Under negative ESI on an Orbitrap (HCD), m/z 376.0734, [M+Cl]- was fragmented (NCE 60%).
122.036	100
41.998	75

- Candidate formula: C17H16ClN5O
- Identify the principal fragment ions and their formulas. 41.998 CNO-
- Any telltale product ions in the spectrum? 41.998 = cyanate
- Functional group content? amide, benzene ring, pyrimidine, aryl chloride
- SMILES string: O=C(NCCNc1cc(-n2cccc2)ncn1)c1ccccc1Cl
